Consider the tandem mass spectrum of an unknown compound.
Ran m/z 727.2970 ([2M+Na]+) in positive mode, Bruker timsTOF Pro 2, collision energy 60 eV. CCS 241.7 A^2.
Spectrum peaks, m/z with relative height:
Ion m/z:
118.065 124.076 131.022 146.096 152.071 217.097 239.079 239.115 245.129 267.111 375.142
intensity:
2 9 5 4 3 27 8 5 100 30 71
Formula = C19H20N4O3
Smiles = O=C(CCc1nc(-c2ccco2)no1)N1CCC(Nc2ccccc2)C1
Name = 3-[3-(furan-2-yl)-1,2,4-oxadiazol-5-yl]-1-[3-(phenylamino)pyrrolidin-1-yl]propan-1-one
